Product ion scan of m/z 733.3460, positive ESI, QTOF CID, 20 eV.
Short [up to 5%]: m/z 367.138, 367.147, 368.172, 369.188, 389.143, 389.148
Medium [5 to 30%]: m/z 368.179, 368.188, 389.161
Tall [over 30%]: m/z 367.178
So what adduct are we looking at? [2M+H]+. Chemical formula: C20H22N4O3. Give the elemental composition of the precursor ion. C40H45N8O6+.
